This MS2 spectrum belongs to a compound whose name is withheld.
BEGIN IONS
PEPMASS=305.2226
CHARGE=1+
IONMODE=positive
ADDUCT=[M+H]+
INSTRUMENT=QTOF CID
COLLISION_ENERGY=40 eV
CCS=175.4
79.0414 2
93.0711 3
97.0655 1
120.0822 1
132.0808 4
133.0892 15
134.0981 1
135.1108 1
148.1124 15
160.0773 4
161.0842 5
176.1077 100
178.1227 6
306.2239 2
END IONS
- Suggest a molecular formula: C18H28N2O2
- Can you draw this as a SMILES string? CCc1nc(C(C)C)ccc1C(=O)N(C)CCC1CCCO1
